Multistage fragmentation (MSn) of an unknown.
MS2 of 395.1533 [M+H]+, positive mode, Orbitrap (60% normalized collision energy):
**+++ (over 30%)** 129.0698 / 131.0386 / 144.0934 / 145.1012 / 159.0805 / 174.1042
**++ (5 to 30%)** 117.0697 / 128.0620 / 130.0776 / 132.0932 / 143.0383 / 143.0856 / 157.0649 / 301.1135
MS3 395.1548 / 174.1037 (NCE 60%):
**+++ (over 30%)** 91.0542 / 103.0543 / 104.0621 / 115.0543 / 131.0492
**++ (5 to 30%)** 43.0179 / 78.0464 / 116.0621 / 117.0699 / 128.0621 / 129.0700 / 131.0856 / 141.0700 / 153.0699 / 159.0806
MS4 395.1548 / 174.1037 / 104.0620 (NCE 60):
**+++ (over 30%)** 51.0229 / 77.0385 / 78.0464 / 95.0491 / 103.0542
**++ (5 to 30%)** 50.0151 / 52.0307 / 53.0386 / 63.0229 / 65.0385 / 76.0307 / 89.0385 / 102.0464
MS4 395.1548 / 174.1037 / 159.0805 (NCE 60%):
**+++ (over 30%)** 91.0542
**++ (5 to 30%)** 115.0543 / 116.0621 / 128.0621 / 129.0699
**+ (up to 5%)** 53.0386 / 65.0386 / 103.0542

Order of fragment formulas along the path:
C21H23N4O2S+, minus C9H9N4OS gives C12H14O+, minus C4H6O gives C8H8+
C21H23N4O2S+, minus C9H9N4OS gives C12H14O+, minus CH3 gives C11H11O+
1. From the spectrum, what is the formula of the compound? C21H22N4O2S
2. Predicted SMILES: Nn1c(COc2ccccc2)nnc1SCC(=O)c1ccc2c(c1)CCCC2
